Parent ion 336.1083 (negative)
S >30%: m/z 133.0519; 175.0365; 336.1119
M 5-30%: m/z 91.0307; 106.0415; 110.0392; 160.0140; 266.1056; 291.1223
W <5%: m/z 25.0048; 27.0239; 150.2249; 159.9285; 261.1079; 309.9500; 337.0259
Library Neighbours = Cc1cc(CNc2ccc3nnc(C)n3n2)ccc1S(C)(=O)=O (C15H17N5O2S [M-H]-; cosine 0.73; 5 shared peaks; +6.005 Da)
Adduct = [M-H]-
Neutral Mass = 337.1150
Candidate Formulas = C11H20ClN5O5 (+0.8 ppm), C15H14F3N5O (+1.6 ppm), C17H20FNO3S (+2.3 ppm), C12H16ClN9O (-3.1 ppm), C12H23N3O4S2 (+7.6 ppm); 59 CHNOPSFCl formulas within 10 ppm
Formula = C15H14F3N5O
Fragments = 266.1056 C14H12N5O-; 133.0519 C6H5N4-
Rdbe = 10
Groups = methoxy, benzene ring, trifluoromethyl
Smiles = COc1ccc(CNc2ccc3nc(C)nn3n2)c(C(F)(F)F)c1
Name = N-{[4-methoxy-2-(trifluoromethyl)phenyl]methyl}-2-methyl-[1,2,4]triazolo[1,5-b]pyridazin-6-amine
Instrument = Bruker timsTOF Pro 2
Collision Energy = stepped 20/40/60 eV
Ccs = 190.5
